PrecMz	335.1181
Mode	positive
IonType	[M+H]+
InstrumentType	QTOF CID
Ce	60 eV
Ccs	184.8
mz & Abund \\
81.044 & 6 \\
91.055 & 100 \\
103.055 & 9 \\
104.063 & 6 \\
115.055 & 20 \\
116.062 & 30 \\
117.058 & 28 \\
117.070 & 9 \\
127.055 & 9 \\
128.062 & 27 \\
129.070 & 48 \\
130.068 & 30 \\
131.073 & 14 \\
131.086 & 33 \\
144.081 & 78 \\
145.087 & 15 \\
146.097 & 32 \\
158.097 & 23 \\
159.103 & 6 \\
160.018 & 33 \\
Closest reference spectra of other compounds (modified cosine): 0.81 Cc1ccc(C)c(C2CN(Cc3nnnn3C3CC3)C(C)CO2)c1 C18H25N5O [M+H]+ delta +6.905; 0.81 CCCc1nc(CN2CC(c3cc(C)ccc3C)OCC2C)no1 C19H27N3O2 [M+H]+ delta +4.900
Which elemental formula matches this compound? C15H18N4O3S
Report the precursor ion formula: C15H19N4O3S+
Telltale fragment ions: 91.055 = benzyl/tropylium
What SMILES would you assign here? CC1Cc2ccccc2CN1C(=O)Cn1cc(S(N)(=O)=O)cn1
